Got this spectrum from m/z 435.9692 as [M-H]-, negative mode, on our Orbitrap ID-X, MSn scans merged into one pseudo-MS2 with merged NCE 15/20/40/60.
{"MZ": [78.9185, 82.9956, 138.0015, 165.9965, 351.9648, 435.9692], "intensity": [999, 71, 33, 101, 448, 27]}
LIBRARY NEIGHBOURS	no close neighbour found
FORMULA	C18H16BrNO3S2
FRAGMENTS	351.9648 C14H11BrNO3S-; 165.9965 C7H4NO2S-; 138.0015 C6H4NOS-; 82.9956 C4H3S-; 78.9185 Br-
DIAGNOSTIC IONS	78.9185 = bromide
GROUPS	amide, alcohol, methoxy, benzene ring, thiophene, aryl bromide
SMILES	COc1ccc(Br)c(C(=O)NCC(O)(c2ccsc2)c2cccs2)c1
